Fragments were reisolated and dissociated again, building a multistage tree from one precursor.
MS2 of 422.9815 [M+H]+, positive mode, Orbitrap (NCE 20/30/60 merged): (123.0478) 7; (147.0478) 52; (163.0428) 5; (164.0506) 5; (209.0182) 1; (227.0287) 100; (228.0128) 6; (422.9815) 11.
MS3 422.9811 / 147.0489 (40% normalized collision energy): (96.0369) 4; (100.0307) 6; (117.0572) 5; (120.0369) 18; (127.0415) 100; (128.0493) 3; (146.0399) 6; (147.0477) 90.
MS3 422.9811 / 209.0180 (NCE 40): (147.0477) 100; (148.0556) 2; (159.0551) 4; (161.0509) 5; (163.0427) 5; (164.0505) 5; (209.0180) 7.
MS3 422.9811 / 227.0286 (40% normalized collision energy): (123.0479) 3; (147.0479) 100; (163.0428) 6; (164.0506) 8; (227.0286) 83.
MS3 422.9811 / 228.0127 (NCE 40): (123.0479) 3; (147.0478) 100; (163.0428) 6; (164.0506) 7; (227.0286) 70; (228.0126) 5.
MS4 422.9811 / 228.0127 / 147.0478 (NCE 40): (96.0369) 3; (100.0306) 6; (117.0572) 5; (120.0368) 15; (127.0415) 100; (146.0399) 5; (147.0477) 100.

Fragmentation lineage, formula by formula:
C17H13BrFN2O3S+, minus C8H7BrNO3S gives C9H6FN+
C17H13BrFN2O3S+, minus C8H7BrO2 gives C9H6FN2OS+
C17H13BrFN2O3S+, minus C8H5BrO gives C9H8FN2O2S+
1. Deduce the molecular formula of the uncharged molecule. C17H12BrFN2O3S
2. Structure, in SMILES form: O=C(Cc1ccc(Br)cc1)NS(=O)(=O)c1ccc(F)c2ncccc12
